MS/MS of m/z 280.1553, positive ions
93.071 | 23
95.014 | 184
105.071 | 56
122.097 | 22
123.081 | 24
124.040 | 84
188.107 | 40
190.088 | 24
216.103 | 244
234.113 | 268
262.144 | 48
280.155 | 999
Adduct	[M+H]+
Neutral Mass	279.1471
Candidate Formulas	C15H21NO4 (+3.5 ppm), C9H22N5O3P (+7.2 ppm), C15H22ClN3 (-7.9 ppm), C12H25NO4S (-8.6 ppm); 15 CHNOPSFCl formulas within 10 ppm
Formula	C15H21NO4
Fragments	262.144 C15H20NO3+; 234.113 C13H16NO3+; 216.103 C13H14NO2+; 188.107 C12H14NO+; 124.040 C6H6NO2+; 105.071 C8H9+; 95.014 C5H3O2+
Smiles	CCOC1CC(O)C12CCN(C(=O)c1ccco1)CC2
Name	3-ethoxy-7-(furan-2-carbonyl)-7-azaspiro[3.5]nonan-1-ol
Instrument	Bruker timsTOF Pro 2
Collision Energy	20 eV
Ccs	163.4
